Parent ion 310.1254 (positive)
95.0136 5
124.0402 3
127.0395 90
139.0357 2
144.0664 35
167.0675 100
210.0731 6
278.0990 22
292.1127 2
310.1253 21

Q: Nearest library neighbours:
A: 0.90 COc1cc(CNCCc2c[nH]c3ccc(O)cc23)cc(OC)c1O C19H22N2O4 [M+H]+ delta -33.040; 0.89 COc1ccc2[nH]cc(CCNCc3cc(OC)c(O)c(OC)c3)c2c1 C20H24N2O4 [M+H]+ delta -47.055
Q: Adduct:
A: [M+H]+
Q: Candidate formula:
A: C16H17F2NO3
Q: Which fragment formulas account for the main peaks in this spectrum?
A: 278.0990 C15H14F2NO2+; 210.0731 C11H10F2NO+; 167.0675 C10H9F2+; 144.0664 C6H10NO3+; 127.0395 C6H7O3+
Q: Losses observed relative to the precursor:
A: CH4O (methanol) to 278.0990
Q: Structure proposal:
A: COC(=O)C1(C(=O)NCC2(c3c(F)cccc3F)CC2)CC1
Q: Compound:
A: methyl 1-({[1-(2,6-difluorophenyl)cyclopropyl]methyl}carbamoyl)cyclopropane-1-carboxylate
Q: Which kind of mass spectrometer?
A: Bruker timsTOF Pro 2
Q: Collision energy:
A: 20 eV
Q: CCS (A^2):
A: 165.9
